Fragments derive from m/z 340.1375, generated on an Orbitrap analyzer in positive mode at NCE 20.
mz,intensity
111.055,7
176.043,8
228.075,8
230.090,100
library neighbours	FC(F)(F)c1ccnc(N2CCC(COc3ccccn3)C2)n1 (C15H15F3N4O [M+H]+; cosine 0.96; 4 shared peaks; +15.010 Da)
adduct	[M+H]+
formula	C15H16F3N5O
precursor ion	C15H17F3N5O+
fragments	230.090 C10H11F3N3+, 228.075 C10H9F3N3+, 176.043 C6H5F3N3+, 111.055 C5H7N2O+
smiles	Cc1cnc(OC2CCN(c3nccc(C(F)(F)F)n3)CC2)nc1
